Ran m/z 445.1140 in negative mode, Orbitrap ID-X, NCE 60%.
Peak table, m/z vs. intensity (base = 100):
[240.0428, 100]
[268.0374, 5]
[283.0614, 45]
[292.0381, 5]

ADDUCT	[M-H]-
FORMULA	C22H22O10
SMILES	COc1cc(OC2OC(CO)C(O)C(O)C2O)c2c(c1)C(=O)c1cc(C)cc(O)c1C2=O
NAME	Rheochrysin
